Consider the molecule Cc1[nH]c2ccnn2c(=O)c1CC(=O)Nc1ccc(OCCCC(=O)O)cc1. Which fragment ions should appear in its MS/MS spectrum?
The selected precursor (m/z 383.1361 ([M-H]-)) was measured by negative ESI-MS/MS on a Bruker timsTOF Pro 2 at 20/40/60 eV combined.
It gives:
INTENSE (>30%): 188.0470 383.1371. MODERATE (5-30%): 160.0517 161.0594 162.0666 297.1005. FAINT (<5%): 107.0379.
